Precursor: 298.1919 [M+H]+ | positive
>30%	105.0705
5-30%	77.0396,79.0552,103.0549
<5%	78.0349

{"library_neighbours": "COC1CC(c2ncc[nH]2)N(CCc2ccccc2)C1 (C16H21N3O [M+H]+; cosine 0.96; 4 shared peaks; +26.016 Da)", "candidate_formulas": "C10H25ClFN7 (+0.8 ppm), C18H23N3O (+1.7 ppm), C17H28ClNO (-4.4 ppm), C13H23F4N3 (+6.1 ppm), C12H28ClN3O3 (+9.1 ppm); 16 CHNOPSFCl formulas within 10 ppm", "formula": "C18H23N3O", "precursor_ion": "C18H24N3O+", "smiles": "CN(CCc1ccccc1)CC(=O)NCCc1ccccn1", "name": "2-[methyl(2-phenylethyl)amino]-N-[2-(pyridin-2-yl)ethyl]acetamide", "instrument": "Bruker timsTOF Pro 2", "collision_energy": "60 eV", "ccs": "169.4"}
